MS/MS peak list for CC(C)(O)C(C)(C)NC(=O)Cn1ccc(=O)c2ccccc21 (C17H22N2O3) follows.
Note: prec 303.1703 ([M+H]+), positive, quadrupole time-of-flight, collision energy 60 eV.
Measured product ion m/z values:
ions <- data.frame(mz = c(146.061, 159.069, 130.066, 158.061, 203.083, 186.056),
  int = c(100, 29, 29, 16, 6, 3),
  ion = c("C9H8NO+", "C10H9NO+", "C9H8N+", "C10H8NO+", "C11H11N2O2+", "C11H8NO2+"))
Collision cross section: 175.2
